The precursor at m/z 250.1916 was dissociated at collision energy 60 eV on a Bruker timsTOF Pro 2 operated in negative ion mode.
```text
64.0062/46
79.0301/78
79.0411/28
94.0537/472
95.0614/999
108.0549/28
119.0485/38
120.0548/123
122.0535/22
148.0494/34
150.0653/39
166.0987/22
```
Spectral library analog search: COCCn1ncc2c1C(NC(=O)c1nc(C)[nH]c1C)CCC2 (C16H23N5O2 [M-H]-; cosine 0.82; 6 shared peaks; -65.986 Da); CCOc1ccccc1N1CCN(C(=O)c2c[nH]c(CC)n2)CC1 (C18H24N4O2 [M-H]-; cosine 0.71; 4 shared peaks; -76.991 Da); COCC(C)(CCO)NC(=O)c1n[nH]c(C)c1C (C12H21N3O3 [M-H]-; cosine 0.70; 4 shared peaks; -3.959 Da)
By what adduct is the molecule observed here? [M-H]-
Mass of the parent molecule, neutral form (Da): 251.1998
Which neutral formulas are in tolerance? C7H22FN9 (+2.6 ppm), C14H25N3O (-3.5 ppm), C11H26FN3O2 (-8.1 ppm)
Give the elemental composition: C14H25N3O
Does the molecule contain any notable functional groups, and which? amide; imidazole
What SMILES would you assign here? CCC(CC)CN(CC)C(=O)c1nc(C)[nH]c1C
